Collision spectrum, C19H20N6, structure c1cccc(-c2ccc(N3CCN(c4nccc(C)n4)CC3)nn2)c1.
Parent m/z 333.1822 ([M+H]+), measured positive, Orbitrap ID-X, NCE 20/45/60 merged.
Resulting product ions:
66.0337:2[C4H4N+] 68.0493:2[C4H6N+] 111.0552:2 136.0868:24[C7H10N3+] 155.0603:3[C10H7N2+] 162.1026:9[C9H12N3+] 169.0761:2[C11H9N2+] 171.0918:3 198.1025:65[C12H12N3+] 224.1185:5[C14H14N3+] 333.1820:100[C19H21N6+]
